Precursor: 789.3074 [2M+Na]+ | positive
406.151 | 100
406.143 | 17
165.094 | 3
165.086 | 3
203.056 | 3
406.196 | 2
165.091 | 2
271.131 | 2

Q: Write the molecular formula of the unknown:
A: C19H21N5O4
Q: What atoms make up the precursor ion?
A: C38H42N10NaO8+
Q: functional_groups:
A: amide, methoxy, benzene ring, pyrazole
Q: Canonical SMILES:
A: COc1ccc(C(C)NC(=O)c2cnn(-c3ccc(=O)[nH]n3)c2C)c(OC)c1
Q: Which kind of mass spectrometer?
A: Bruker timsTOF Pro 2
Q: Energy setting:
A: stepped 20/40/60 eV
Q: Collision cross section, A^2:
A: 278.8
